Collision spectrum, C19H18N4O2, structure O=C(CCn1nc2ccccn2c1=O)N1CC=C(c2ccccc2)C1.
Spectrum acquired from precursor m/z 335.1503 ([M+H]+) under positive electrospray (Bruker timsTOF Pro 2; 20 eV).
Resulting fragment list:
Small peaks (below 5%):
146.0973, 148.0518
Mid-size peaks (5-30%):
136.0515, 200.1079
Big peaks (above 30% of base peak):
190.0622, 335.1509
